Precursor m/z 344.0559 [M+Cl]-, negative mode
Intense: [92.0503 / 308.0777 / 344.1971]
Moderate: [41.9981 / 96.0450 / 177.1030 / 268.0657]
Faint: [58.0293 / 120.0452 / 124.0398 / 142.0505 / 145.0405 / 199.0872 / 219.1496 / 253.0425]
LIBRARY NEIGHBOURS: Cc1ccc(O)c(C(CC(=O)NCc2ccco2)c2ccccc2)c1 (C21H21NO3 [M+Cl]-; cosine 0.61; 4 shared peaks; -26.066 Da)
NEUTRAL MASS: 309.0860
FORMULA: C13H13F2N5S
PRECURSOR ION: C13H13ClF2N5S-
GROUPS: thiophene, pyrazole, pyrimidine
SMILES: N(c1cnn(C)c1C(F)F)c1ncnc2sc(CC)cc12
INSTRUMENT: Orbitrap ID-X
COLLISION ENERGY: stepped or merged NCE 20/45/60
